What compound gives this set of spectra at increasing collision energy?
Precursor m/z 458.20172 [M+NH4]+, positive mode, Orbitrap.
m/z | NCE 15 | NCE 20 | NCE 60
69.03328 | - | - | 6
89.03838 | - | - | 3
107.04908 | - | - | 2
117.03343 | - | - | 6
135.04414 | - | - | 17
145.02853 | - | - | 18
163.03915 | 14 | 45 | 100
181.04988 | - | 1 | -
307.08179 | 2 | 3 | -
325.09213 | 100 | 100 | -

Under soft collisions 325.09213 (C15H17O8+) leads; under hard collisions 163.03915 (C9H7O3+) leads.
{"fragments": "325.09213 C15H17O8+; 163.03915 C9H7O3+; 145.02853 C9H5O2+; 135.04414 C8H7O2+", "formula": "C21H28O10", "class": "Hydroxycinnamic acids and derivatives", "smiles": "O=C(C=Cc1ccc(O)c(O)c1)OC1C(OC2CCCCC2O)OC(CO)C(O)C1O", "name": "Grandidentoside"}
